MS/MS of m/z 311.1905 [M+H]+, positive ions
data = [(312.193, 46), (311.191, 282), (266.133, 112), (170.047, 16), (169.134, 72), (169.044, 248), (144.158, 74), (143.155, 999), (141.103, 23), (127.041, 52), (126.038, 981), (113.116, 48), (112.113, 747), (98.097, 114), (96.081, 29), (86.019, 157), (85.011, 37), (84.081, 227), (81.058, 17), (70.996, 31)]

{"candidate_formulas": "C15H26N4OS (+1.6 ppm), C12H27FN4O2S (-2.1 ppm), C12H24F2N4O3 (+5.1 ppm), C17H24F2N2O (-7.9 ppm); 19 CHNOPSFCl formulas within 10 ppm", "formula": "C15H26N4OS", "rdbe": "5", "groups": "tertiary amine; urea; thiazole", "smiles": "Cc1nc(CNC(=O)N(C)CC2(N(C)C)CCC2)sc1C", "instrument": "Bruker timsTOF Pro 2", "collision_energy": "20/40/60 eV combined", "ccs": "178.9"}
